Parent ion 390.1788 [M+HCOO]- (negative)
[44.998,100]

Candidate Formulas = C17H23N5O3 (+1.5 ppm), C13H28FNO8 (+2.0 ppm), C12H24ClN9O (+3.9 ppm); 17 CHNOPSFCl formulas within 5 ppm
Formula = C17H23N5O3
Smiles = COc1cc(OC)nc(NCc2ccnc(N3CCCC(O)C3)c2)n1
Instrument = Orbitrap ID-X
Collision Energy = merged NCE 15/20/60
